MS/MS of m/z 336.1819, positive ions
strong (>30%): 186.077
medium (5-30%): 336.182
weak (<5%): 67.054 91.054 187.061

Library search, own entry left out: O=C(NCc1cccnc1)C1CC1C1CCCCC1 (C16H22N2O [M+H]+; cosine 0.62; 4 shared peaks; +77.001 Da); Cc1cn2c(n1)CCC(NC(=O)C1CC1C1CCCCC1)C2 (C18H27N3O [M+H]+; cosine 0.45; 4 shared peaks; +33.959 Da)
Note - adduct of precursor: [M+H]+
What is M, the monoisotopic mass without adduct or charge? 335.1746
Possible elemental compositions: C19H21N5O (0.0 ppm), C15H26FNO6 (+0.6 ppm), C11H23ClFN9 (-0.8 ppm), C13H26ClF4N3 (-1.5 ppm), C16H22FN5O2 (-3.4 ppm); 14 CHNOPSFCl formulas within 5 ppm
MolecularFormula: C19H21N5O
The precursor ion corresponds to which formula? C19H22N5O+
Groups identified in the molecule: pyridine, pyrazole
Can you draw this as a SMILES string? c1cnc(-n2cccn2)c(-c2noc(C3CC3C3CCCCC3)n2)c1
MS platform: Orbitrap ID-X
Energy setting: 30% (normalized)
